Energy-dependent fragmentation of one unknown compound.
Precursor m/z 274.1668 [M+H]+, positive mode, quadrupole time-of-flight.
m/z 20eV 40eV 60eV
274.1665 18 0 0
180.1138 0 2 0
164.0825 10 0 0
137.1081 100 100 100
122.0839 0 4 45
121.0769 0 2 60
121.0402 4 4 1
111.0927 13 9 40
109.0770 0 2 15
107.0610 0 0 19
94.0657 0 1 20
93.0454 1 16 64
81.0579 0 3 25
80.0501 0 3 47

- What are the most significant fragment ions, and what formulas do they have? 164.0825 C8H10N3O+; 137.1081 C8H13N2+; 122.0839 C7H10N2+; 121.0769 C7H9N2+; 111.0927 C6H11N2+; 109.0770 C6H9N2+; 107.0610 C6H7N2+; 94.0657 C6H8N+
- What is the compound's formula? C14H19N5O
- Structure, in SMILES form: Cc1cnc(C(=O)NC(C)c2c(C)nn(C)c2C)cn1
